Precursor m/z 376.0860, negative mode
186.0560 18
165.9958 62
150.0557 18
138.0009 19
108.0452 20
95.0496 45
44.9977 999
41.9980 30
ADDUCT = [M+HCOO]-
NEUTRAL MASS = 331.0878
FORMULA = C17H17NO4S
FRAGMENTS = 95.0496 C6H7O-
RDBE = 10
GROUPS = amide; alcohol; furan; thiophene
SMILES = Cc1cc(C(=O)NCC(O)(c2ccsc2)c2ccco2)c(C)o1
INSTRUMENT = Orbitrap ID-X
COLLISION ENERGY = NCE 60%
